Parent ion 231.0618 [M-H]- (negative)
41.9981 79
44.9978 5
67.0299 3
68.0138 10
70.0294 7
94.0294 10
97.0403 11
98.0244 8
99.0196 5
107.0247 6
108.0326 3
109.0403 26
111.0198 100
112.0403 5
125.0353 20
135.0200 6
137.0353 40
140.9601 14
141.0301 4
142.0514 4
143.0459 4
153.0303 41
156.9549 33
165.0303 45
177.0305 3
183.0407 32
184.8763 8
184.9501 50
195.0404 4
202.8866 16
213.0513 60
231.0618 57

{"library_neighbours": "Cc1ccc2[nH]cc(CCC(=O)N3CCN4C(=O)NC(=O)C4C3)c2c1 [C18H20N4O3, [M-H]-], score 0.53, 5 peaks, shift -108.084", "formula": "C8H12N2O6", "diagnostic_ions": "41.9981 = cyanate", "rdbe": "4", "class": "Organic acids and derivatives > Carboxylic acids and derivatives > Amino acids, peptides, and analogues", "groups": "lactam, alcohol, piperidine", "smiles": "O=C1NC2C(O)C(O)C(O)C(CO)N2C1=O", "name": "kifunensine", "main_family": "Streptomycetaceae", "instrument": "Orbitrap ID-X", "collision_energy": "merged NCE 20/30/60"}
